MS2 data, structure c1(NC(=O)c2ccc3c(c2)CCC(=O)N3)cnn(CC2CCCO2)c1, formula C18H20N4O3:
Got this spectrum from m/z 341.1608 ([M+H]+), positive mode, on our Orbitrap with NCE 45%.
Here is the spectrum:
strong (>30%): 43.018 [C2H3O+] 174.055 [C10H8NO2+]
medium (5-30%): 55.054 [C4H7+] 57.070 [C4H9+] 67.054 [C5H7+] 85.065 [C5H9O+] 257.103 [C13H13N4O2+]
